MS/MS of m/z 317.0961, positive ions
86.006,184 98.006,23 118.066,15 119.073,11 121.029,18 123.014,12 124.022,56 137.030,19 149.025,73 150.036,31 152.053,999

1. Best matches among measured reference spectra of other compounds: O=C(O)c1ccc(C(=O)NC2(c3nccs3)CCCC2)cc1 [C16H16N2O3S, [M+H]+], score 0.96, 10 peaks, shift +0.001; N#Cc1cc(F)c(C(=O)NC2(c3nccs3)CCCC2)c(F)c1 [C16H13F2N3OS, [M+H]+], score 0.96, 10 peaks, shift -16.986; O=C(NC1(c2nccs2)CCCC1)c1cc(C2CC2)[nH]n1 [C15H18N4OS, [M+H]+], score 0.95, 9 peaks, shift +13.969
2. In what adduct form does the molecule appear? [M+H]+
3. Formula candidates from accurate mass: C11H19F2O6P (+0.3 ppm), C16H16N2O3S (+2.1 ppm), C11H17ClN6OS (+4.8 ppm); 64 CHNOPSFCl formulas within 10 ppm
4. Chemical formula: C16H16N2O3S
5. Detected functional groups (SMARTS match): carboxylic acid; amide; benzene ring; thiazole
6. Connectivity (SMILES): O=C(O)c1cccc(C(=O)NC2(c3nccs3)CCCC2)c1
7. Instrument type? Bruker timsTOF Pro 2
8. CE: 40 eV
9. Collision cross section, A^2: 174.0
